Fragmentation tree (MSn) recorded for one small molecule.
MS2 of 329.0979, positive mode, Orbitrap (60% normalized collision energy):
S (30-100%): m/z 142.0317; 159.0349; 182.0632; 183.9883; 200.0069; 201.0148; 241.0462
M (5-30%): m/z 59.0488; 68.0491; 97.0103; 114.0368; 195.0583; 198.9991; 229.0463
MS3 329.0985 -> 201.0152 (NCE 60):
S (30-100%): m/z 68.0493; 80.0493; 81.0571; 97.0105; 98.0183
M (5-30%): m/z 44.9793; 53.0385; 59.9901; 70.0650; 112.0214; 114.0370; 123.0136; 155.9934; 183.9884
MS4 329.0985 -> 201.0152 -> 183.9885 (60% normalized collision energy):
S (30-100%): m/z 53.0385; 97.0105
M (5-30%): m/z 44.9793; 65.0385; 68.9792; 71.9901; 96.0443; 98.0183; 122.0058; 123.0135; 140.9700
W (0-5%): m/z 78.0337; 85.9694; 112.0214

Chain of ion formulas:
C14H21N2O3S2+ -(C7H12O2)-> C7H9N2OS2+ -(H3N)-> C7H6NOS2+
ADDUCT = [M+H]+
FORMULA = C14H20N2O3S2
SMILES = CCC(Sc1nc2c(c(=O)n1CC)SC(C)C2)C(=O)OC
